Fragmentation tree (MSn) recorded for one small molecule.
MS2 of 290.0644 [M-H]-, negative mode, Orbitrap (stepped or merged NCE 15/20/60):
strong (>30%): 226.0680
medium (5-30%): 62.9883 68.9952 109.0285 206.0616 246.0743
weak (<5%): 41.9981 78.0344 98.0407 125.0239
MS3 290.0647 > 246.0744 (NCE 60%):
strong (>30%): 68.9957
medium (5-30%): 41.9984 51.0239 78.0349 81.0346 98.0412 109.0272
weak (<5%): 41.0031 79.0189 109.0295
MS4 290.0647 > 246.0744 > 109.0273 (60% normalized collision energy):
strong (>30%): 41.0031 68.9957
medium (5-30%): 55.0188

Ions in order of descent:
C12H11F3NO4- -(CO2)-> C11H11F3NO2- -(C7H7NO2)-> C4H4F3-
1. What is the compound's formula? C12H12F3NO4
2. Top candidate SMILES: Cc1ccc(C(=O)N2CCC(C(=O)O)(C(F)(F)F)C2)o1
